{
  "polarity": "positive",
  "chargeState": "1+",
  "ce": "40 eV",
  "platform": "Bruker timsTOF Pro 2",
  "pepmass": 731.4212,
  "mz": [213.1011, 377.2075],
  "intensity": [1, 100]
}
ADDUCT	[2M+Na]+
FORMULA	C19H26N6O
SMILES	Cc1cccnc1C(NC(=O)N1CCN(c2ncccn2)CC1)C(C)C
